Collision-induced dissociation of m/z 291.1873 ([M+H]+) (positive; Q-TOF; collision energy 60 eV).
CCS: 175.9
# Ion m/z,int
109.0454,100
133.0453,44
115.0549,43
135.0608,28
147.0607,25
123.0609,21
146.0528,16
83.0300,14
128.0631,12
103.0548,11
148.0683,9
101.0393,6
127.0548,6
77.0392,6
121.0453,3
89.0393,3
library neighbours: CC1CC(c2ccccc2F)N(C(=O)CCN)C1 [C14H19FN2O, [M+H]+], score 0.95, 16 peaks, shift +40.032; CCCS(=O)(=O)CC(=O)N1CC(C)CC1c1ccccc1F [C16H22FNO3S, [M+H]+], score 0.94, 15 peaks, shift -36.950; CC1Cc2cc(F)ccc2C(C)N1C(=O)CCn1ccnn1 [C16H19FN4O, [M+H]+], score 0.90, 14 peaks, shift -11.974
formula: C17H23FN2O
precursor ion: C17H24FN2O+
smiles: CC1(c2ccc(F)cc2)CC(NCCC2CCC(=O)N2)C1
